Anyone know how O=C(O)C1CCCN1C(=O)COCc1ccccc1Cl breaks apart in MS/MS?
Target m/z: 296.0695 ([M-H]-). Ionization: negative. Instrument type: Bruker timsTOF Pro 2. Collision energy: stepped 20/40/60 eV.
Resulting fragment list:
296.069 100
114.056 86
112.076 35
125.016 23
170.046 11
171.053 7
181.006 5
154.051 4
CCS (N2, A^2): 169.0
